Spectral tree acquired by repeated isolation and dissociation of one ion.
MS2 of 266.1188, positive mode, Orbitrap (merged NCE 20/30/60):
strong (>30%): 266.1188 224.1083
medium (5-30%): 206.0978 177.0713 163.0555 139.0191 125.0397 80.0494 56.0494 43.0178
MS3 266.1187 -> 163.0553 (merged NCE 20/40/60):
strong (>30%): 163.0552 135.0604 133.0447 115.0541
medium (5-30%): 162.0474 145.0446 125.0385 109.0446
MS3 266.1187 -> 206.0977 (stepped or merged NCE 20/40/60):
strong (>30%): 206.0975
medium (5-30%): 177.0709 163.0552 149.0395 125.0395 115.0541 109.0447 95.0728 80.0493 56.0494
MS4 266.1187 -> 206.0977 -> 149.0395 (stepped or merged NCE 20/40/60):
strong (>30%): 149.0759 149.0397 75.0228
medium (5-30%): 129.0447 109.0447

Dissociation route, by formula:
C14H17FNO3+ -(C4H9NO2)-> C10H8FO+
C14H17FNO3+ -(C2H4O2)-> C12H13FNO+ -(C3H7N)-> C9H6FO+
Adduct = [M+H]+
Formula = C14H16FNO3
Smiles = CC(=O)N1CCC(C(=O)c2cc(F)ccc2O)CC1
